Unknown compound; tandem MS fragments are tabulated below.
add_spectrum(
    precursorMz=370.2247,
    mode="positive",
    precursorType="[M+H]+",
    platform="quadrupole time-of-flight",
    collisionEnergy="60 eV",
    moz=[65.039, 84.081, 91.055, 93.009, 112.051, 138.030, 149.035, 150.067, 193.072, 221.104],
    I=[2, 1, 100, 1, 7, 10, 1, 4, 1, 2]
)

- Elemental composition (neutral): C20H27N5O2
- 2D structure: CN(Cc1ccccc1)C(=O)N1CCC(Nc2cc(OCC)ncn2)CC1
- Name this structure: N-benzyl-4-[(6-ethoxypyrimidin-4-yl)amino]-N-methylpiperidine-1-carboxamide
